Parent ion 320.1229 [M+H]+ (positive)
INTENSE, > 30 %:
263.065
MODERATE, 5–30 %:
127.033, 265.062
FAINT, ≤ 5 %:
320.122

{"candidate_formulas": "C16H18FN3OS (+0.5 ppm), C9H15F2N9S (+5.3 ppm), C10H23ClFN3O3S (+7.4 ppm), C9H23FN3O4PS (+7.9 ppm), C14H22ClNO5 (-9.5 ppm); 49 CHNOPSFCl formulas within 10 ppm", "formula": "C16H18FN3OS", "fragments": "263.065 C13H12FN2OS+, 127.033 C5H7N2S+", "smiles": "CCN1CCc2nc(NC(=O)Cc3cccc(F)c3)sc2C1", "instrument": "Bruker timsTOF Pro 2", "collision_energy": "20 eV", "ccs": "182.3"}
